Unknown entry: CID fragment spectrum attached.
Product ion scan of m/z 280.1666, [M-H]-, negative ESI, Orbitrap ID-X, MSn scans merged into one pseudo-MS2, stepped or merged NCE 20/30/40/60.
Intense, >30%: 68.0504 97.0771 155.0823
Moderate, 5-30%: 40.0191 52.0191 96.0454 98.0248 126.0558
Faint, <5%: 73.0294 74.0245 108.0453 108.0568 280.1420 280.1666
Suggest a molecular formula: C14H23N3O3. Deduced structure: O=C1COC2(CCN(C(=O)NC3CCCCC3)CC2)N1.
